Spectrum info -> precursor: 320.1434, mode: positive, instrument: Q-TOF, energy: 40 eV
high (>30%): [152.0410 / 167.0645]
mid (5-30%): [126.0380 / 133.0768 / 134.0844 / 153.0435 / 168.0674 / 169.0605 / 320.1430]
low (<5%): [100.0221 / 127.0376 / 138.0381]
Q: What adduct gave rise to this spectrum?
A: [M+H]+
Q: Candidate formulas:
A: C14H15F2N7 (+1.3 ppm), C16H21N3O2S (+2.1 ppm), C8H17F4N7O2 (-5.8 ppm), C10H24Cl2FN5O (+6.0 ppm), C9H21F3N5O2P (-7.4 ppm); 43 CHNOPSFCl formulas within 10 ppm
Q: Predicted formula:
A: C16H21N3O2S
Q: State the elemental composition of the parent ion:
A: C16H22N3O2S+
Q: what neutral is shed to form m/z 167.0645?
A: C8H11NO2
Q: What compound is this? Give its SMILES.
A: CN(c1nc(CN2C(=O)CC3(CCCC3)C2=O)cs1)C1CC1
